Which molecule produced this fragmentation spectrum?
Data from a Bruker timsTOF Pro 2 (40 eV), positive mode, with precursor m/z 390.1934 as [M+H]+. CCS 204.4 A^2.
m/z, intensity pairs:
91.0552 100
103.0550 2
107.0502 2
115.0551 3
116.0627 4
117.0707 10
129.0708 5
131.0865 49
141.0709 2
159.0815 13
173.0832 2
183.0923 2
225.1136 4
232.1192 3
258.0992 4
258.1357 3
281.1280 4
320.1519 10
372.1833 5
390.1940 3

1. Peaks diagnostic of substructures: 91.0552 = benzyl/tropylium
2. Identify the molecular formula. C22H23N5O2
3. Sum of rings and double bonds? 14
4. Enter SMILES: O=C(Cn1cnc(NC(=O)C2(Cc3ccccc3)CC2)n1)NCc1ccccc1
